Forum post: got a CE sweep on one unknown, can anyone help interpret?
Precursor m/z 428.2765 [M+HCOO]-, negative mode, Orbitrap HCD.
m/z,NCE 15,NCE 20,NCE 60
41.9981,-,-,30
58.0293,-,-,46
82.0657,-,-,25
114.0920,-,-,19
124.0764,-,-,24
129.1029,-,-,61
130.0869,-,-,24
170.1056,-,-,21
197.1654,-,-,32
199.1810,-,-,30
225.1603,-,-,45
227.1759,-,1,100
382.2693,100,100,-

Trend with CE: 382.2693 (C20H36N3O4-) dominant early, 227.1759 (C12H23N2O2-) dominant late.
Fragments	382.2693 C20H36N3O4-; 227.1759 C12H23N2O2-; 225.1603 C12H21N2O2-; 199.1810 C11H23N2O-; 197.1654 C11H21N2O-; 170.1056 C8H14N2O2-; 130.0869 C6H12NO2-; 129.1029 C6H13N2O-
Formula	C20H37N3O4
Class	Carboxylic acids and derivatives / Amino acids, peptides, and analogues
Smiles	CCCCC(C=O)NC(=O)C(CC(C)C)NC(=O)C(CC(C)C)NC(C)=O
Name	Calpain inhibitor I
